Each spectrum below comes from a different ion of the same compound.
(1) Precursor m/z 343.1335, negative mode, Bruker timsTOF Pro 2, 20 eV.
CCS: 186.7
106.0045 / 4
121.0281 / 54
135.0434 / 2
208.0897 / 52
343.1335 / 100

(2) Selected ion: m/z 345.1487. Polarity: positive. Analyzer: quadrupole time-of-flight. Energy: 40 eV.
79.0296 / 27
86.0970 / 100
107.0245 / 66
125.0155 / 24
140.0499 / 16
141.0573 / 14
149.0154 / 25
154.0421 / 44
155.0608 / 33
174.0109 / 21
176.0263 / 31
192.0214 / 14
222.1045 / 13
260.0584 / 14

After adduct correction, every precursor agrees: 344.1408 from 343.1335 as [M-H]-, 344.1414 from 345.1487 as [M+H]+.
1. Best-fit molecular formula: C18H21ClN4O
2. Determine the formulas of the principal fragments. from the [M+H]+ precursor, 176.0263 C10H7ClN+; 154.0421 C8H9ClN+; 107.0245 C5H3N2O+; 86.0970 C5H12N+; 79.0296 C4H3N2+
3. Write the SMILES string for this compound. Cc1nc(C#N)c(NCC(c2ccccc2Cl)N2CCCCC2)o1
